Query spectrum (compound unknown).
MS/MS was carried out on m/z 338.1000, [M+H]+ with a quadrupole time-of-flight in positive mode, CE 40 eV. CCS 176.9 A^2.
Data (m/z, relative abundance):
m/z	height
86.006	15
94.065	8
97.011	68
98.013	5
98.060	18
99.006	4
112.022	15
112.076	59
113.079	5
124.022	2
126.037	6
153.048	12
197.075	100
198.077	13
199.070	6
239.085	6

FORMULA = C15H19N3O2S2
SMILES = CC(C(=O)NCc1cccs1)N1CCOC(c2nccs2)C1
NAME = 2-[2-(1,3-thiazol-2-yl)morpholin-4-yl]-N-[(thiophen-2-yl)methyl]propanamide
